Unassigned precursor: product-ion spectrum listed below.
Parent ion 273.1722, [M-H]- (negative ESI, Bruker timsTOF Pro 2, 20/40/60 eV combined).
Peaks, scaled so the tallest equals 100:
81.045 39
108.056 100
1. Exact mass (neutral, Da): 274.1794
2. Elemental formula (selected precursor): C15H21N4O-
3. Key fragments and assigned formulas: 108.056 C5H6N3-; 81.045 C4H5N2-
4. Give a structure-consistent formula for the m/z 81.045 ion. C4H5N2-
5. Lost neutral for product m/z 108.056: C10H15NO
6. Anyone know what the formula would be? C15H22N4O
7. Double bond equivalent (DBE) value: 7
8. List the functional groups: urea, pyrimidine
9. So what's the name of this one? rac-1-[(1R,3S)-3-cyclopropylcyclohexyl]-3-(2-methylpyrimidin-5-yl)urea
10. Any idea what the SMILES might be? Cc1ncc(NC(=O)NC2CCCC(C3CC3)C2)cn1
